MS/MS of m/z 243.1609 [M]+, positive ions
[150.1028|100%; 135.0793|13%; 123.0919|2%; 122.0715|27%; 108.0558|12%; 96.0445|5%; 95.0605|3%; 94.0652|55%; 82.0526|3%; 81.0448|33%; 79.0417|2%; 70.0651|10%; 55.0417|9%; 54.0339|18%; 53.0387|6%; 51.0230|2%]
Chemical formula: C14H19N4+
Any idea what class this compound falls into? Organoheterocyclic compounds > Diazines > Pyrimidines and pyrimidine derivatives
Identified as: amprolium
What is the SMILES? c1ccc(C)[n+](Cc2cnc(CCC)nc2N)c1
Instrument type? Orbitrap ID-X, MSn scans merged into one pseudo-MS2
Which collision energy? merged NCE 20/30/40/60
